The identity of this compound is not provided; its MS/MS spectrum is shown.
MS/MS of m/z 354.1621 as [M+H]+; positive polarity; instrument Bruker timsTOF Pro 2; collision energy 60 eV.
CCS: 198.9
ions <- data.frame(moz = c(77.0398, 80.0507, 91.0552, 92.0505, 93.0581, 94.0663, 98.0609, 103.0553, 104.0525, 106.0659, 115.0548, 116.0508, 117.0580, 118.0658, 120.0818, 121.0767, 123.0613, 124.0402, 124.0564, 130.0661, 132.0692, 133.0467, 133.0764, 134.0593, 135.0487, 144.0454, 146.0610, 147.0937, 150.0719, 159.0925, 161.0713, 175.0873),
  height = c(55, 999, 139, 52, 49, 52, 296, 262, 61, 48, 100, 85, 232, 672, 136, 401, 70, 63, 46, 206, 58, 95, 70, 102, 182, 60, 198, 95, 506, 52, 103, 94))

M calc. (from [M+H]+): 354.1621 - 1.0073 = 353.1548 Da
Taking C20H20FN3O2 from the 54 candidates at 10 ppm (+2.5 ppm error, RDBE 12).
Assign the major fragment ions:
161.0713 C9H9N2O+, loss of C11H12FNO
150.0719 C9H9FN+, loss of C11H12N2O2
135.0487 C8H6FN+, loss of C12H15N2O2
134.0593 C8H8NO+, loss of C12H13FN2O
98.0609 C5H8NO+, loss of C15H13FN2O
Annotated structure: rac-(2R,3R)-N-(3-cyclopropyl-4-fluorophenyl)-1-methyl-5-oxo-2-(pyridin-3-yl)pyrrolidine-3-carboxamide (C20H20FN3O2), CN1C(=O)CC(C(=O)Nc2ccc(F)c(C3CC3)c2)C1c1cccnc1
